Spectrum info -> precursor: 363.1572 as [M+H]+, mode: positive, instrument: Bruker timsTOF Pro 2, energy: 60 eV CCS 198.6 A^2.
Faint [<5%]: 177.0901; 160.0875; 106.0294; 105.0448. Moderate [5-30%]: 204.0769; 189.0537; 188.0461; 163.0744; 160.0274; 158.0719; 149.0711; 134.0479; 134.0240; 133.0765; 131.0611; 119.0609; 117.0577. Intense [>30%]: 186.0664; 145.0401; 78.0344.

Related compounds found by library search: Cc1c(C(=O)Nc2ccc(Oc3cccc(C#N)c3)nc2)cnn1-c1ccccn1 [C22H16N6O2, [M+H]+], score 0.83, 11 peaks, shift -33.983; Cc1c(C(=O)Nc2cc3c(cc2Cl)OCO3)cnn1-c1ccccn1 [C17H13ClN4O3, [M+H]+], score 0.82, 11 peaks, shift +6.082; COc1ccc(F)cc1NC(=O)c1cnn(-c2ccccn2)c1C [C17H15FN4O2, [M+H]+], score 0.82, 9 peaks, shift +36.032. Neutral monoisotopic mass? 362.1491. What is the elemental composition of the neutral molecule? C19H18N6O2. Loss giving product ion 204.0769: C9H9N3. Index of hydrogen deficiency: 14. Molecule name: N-[2-(dimethylamino)-1,3-benzoxazol-5-yl]-5-methyl-1-(pyridin-2-yl)-1H-pyrazole-4-carboxamide. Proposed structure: Cc1c(C(=O)Nc2ccc3oc(N(C)C)nc3c2)cnn1-c1ccccn1.
